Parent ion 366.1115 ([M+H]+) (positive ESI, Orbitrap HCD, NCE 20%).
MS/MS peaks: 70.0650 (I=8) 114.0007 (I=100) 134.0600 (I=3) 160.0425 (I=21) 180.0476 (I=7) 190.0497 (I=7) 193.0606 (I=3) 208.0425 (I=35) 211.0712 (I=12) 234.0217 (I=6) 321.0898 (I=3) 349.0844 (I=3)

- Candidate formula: C16H19N3O5S
- Major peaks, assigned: 349.0844 C16H17N2O5S+; 234.0217 C11H8NO3S+; 211.0712 C9H11N2O4+; 208.0425 C10H10NO2S+; 190.0497 C10H8NO3+; 160.0425 C6H10NO2S+; 114.0007 C4H4NOS+; 70.0650 C4H8N+
- Class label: Beta lactams
- Natural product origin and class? Amino acids and Peptides > β-lactams
- Suggested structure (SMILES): CC1(C)SC2C(NC(=O)C(N)c3ccc(O)cc3)C(=O)N2C1C(=O)O
- Identified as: amoxicillin
- Biological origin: Podophyllum peltatum, Arundo donax
